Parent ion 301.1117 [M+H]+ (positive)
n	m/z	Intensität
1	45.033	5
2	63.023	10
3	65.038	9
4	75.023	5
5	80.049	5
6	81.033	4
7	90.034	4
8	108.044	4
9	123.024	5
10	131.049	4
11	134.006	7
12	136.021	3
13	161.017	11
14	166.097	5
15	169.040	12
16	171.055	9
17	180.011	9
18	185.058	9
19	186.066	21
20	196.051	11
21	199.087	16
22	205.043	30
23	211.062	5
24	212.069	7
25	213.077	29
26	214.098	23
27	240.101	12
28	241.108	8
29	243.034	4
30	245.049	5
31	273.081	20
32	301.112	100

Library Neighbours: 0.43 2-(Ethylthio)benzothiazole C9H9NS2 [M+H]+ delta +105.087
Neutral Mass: 300.1045
Formula: C15H16N4OS
Fragments: 273.081 C13H13N4OS+; 240.101 C13H12N4O+; 213.077 C11H9N4O+; 196.051 C11H6N3O+; 63.023 C5H3+
Neutral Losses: C2H4 (ethylene) to 273.081
Smiles: CCOc1ccc(-c2ccc3nnc(SCC)n3n2)cc1
Instrument: Orbitrap ID-X, MSn scans merged into one pseudo-MS2
Collision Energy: stepped or merged NCE 20/30/40/45/60
